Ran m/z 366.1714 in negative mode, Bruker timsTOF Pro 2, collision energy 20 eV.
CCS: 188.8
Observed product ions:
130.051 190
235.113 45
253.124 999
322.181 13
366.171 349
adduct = [M-H]-
formula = C22H25NO4
groups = carboxylic acid; amide; benzene ring; morpholine
smiles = O=C(O)C1COCCN1C(=O)CC(Cc1ccccc1)Cc1ccccc1
